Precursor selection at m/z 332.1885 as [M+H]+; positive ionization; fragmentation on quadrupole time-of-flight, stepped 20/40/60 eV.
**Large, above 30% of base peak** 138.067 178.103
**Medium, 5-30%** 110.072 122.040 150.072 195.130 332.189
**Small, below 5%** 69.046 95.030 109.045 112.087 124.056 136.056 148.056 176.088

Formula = C17H22FN5O
Smiles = C1CCN(c2ccccc2F)CC1NC(=O)Nc1cc(C)n(C)n1
Name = 3-(1,5-dimethyl-1H-pyrazol-3-yl)-1-[1-(2-fluorophenyl)piperidin-3-yl]urea
